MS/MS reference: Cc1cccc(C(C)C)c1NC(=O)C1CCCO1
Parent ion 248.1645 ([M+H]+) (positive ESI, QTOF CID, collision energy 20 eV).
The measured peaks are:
71.0499 44 C4H7O+
108.0817 52 C7H10N+
150.1284 54 C10H16N+
188.1078 3 C12H14NO+
206.1183 100 C12H16NO2+
248.1651 41 C15H22NO2+
Collision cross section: 155.7
